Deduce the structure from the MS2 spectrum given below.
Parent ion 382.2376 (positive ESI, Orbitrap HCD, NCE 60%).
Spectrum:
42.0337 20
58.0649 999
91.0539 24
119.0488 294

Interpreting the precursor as [M+H]+ gives M = 382.2376 - 1.0073, i.e. 381.2303 Da.
Entry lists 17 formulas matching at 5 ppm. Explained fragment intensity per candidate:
C24H31NO3 -0.2 ppm, 100%
C17H31N7OS -2.0 ppm, 100%
C19H32ClN5O +2.1 ppm, 100%
C18H32N5O2P +2.5 ppm, 100%
Candidate C24H31NO3 preferred (-0.2 ppm, RDBE 10); candidates such as C17H31N7OS achieve the same coverage only with more heteroatom kinds.
With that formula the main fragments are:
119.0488 C8H7O+, loss of C16H25NO2
58.0649 C3H8N+, loss of C21H24O3; dimethyliminium
The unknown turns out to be Ansofaxine; its formula is C24H31NO3 and its SMILES is Cc1ccc(C(=O)Oc2ccc(C(CN(C)C)C3(O)CCCCC3)cc2)cc1.
